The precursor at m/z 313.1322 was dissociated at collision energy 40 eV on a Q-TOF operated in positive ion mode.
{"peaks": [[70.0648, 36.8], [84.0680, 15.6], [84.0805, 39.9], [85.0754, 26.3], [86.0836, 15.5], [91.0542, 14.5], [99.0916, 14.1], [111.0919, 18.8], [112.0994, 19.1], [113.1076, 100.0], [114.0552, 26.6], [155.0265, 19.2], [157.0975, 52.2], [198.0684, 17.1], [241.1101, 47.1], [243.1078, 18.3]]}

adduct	[M+H]+
formula	C15H21ClN2O3
name	ethyl 4-[2-(2-chlorophenoxy)ethyl]piperazine-1-carboxylate
smiles	CCOC(=O)N1CCN(CCOc2ccccc2Cl)CC1
